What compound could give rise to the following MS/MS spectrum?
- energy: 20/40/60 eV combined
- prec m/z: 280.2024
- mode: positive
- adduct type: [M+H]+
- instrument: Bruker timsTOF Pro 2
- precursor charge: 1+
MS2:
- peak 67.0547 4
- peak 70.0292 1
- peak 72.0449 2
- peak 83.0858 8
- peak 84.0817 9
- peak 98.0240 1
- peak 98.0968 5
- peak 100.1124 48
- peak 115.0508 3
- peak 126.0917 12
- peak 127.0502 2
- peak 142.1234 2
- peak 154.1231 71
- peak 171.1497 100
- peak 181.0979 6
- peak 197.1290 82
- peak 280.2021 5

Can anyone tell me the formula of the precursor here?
C15H26N3O2+
Label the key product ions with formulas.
197.1290 C10H17N2O2+; 171.1497 C9H19N2O+; 154.1231 C9H16NO+
Fragment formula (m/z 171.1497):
C9H19N2O+
The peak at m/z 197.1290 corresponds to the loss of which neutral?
C5H9N
Write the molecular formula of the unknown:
C15H25N3O2
Predicted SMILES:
CC1CCCCN1C(=O)CCNC(=O)NC1CC=CC1
